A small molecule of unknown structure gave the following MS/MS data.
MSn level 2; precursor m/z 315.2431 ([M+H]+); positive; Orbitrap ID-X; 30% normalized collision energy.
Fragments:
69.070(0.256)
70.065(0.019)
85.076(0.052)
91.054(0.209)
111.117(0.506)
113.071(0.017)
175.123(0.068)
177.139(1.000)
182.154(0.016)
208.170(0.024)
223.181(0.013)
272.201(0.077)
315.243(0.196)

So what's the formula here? C20H30N2O. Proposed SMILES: CCC1CCC(C(=O)N2CCN(Cc3ccccc3)CC2)CC1.
